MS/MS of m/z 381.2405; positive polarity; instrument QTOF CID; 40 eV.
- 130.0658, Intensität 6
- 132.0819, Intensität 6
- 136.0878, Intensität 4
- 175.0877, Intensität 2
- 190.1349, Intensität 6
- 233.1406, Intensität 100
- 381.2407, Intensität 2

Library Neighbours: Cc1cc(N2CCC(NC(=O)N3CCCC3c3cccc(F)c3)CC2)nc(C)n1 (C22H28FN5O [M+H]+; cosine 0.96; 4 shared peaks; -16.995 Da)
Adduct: [M+H]+
Formula: C21H28N6O
Smiles: CCc1cc(N2CCC(NC(=O)N3CCCC3c3ccncc3)CC2)ncn1
Name: N-[1-(6-ethylpyrimidin-4-yl)piperidin-4-yl]-2-(pyridin-4-yl)pyrrolidine-1-carboxamide
